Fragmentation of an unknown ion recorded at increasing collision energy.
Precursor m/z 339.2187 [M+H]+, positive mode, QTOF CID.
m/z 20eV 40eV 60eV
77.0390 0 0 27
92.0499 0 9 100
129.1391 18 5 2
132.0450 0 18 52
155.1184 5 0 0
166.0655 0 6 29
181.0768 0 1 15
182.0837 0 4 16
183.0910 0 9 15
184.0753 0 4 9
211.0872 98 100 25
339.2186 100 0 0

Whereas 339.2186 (C20H27N4O+) is the most intense fragment under gentle conditions, 92.0499 (C6H6N+) prevails under harsh ones.
1. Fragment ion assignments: 211.0872 C13H11N2O+, 183.0910 C12H11N2+, 182.0837 C12H10N2+, 181.0768 C12H9N2+, 166.0655 C12H8N+, 132.0450 C8H6NO+, 129.1391 C7H17N2+, 92.0499 C6H6N+
2. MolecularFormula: C20H26N4O
3. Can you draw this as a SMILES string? CC(C)N1CCN(C(=O)c2ccccc2NCc2cccnc2)CC1
